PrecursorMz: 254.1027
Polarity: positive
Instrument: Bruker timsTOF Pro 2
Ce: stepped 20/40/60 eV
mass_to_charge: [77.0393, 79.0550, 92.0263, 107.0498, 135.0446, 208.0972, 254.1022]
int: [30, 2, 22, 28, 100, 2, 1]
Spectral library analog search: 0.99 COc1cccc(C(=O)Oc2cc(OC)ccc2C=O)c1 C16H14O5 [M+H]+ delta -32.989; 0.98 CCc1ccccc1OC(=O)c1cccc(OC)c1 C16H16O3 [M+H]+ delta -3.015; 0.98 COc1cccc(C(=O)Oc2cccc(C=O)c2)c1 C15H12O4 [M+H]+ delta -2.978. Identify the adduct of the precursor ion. [M+H]+. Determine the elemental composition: C12H15NO5. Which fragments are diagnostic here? 135.0446 = methylenedioxybenzyl or methoxybenzoyl, 77.0393 = phenyl. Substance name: 2-hydroxy-3-[(3-methoxyphenyl)formamido]-2-methylpropanoic acid. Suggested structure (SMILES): OC(=O)C(C)(O)CNC(=O)c1cccc(OC)c1.
